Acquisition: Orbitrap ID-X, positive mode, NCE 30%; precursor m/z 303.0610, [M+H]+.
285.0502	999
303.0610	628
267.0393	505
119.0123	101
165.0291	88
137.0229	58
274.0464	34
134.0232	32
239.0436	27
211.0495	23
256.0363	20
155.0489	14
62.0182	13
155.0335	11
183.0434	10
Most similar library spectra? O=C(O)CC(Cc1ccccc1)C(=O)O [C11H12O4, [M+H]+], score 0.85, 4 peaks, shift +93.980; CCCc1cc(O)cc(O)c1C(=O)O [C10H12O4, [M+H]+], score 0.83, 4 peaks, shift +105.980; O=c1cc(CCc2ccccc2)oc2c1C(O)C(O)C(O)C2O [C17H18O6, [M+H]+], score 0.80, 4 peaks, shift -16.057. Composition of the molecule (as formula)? C14H10N2O6. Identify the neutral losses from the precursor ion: H2O (water) to 285.0502; H4O2 (two waters) to 267.0393. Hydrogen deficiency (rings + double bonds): 11. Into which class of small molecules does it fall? Organoheterocyclic compounds / Azobenzenes. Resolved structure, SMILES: O=C(O)c1cc(N=Nc2ccc(O)c(C(=O)O)c2)ccc1O. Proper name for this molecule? Olsalazine.
